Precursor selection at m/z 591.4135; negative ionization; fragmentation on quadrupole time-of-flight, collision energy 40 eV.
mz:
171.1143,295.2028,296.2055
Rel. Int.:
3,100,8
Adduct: [2M-H]-
Formula: C16H28N2O3
Fragments: 295.2028 C16H27N2O3-
Name: 2-[4-(2-cyclohexylacetyl)piperazin-1-yl]butanoic acid
Smiles: CCC(C(=O)O)N1CCN(C(=O)CC2CCCCC2)CC1
